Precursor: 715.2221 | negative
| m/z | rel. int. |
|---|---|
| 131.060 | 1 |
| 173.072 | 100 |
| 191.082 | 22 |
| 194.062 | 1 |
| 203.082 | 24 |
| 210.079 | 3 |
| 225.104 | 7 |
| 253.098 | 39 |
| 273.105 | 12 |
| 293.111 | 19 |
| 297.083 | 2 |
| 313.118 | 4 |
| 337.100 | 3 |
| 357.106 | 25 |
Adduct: [2M-H]-
Formula: C16H17F3N2O4
Fragments: 203.082 C11H11N2O2-; 191.082 C10H11N2O2-; 173.072 C10H9N2O-
Rdbe: 8
Smiles: CC(=O)NCc1ccc(C(=O)N2CC(C(=O)O)C(C(F)(F)F)C2)cc1
Instrument: Bruker timsTOF Pro 2
Collision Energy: 60 eV
Ccs: 243.7
